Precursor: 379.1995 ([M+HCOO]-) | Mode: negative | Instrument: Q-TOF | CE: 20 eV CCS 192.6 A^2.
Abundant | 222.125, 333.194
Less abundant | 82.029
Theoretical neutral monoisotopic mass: 334.2005. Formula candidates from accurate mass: C17H26N4O3 (+2.4 ppm), C16H31ClN2O3 (-3.1 ppm), C17H34O2S2 (+3.8 ppm), C12H27ClN8O (+5.0 ppm), C15H25F3N4O (+9.7 ppm); 20 CHNOPSFCl formulas within 10 ppm. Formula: C17H26N4O3. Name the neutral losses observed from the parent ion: CH2O2 (formic acid from the adduct) to 333.194. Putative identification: N1-cyclopentyl-N3-[(5-methyl-1,2-oxazol-3-yl)methyl]piperidine-1,3-dicarboxamide. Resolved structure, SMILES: Cc1cc(CNC(=O)C2CCCN(C(=O)NC3CCCC3)C2)no1.
